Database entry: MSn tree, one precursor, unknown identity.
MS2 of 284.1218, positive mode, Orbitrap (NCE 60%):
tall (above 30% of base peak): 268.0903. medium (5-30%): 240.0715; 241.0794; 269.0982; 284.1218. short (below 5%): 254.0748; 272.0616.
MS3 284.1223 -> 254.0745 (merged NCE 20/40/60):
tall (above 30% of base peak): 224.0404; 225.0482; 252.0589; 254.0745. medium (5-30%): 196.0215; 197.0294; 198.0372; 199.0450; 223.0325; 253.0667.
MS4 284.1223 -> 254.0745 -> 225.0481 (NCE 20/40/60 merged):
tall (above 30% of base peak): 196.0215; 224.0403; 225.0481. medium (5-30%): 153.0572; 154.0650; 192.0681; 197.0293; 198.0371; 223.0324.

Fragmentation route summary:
C16H18N3S+ -(C2H6)-> C14H12N3S+ -(CH3N)-> C13H9N2S+
- Determine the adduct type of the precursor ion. [M]+
- Suggest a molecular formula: C16H18N3S+
- Compound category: Organoheterocyclic compounds > Benzothiazines
- Putative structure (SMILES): CN(C)c1ccc2nc3ccc(=[N+](C)C)cc-3sc2c1
- So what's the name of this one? 3-N,3-N,7-N,7-N-tetramethylphenothiazin-5-ium-3,7-diamine
